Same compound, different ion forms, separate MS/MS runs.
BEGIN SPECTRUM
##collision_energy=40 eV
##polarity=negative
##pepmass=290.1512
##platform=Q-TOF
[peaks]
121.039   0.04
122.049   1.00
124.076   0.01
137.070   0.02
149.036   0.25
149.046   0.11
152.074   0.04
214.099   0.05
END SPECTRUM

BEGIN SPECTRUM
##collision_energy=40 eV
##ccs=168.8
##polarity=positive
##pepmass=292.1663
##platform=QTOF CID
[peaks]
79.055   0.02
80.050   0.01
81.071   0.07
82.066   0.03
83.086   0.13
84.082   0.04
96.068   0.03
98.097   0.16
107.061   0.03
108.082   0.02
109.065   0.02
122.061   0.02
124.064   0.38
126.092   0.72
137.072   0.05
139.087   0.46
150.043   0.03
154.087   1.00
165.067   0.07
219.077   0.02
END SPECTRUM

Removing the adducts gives 291.1585 from 290.1512 as [M-H]-, 291.1590 from 292.1663 as [M+H]+.
1. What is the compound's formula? C15H21N3O3
2. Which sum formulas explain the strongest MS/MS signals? from the [M+H]+ precursor, 154.087 C8H12NO2+, 139.087 C7H11N2O+, 126.092 C7H12NO+, 124.064 C6H8N2O+, 98.097 C6H12N+
3. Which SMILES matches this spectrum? COc1ccc(NC(=O)CC2CCCCNC2=O)c(C)n1
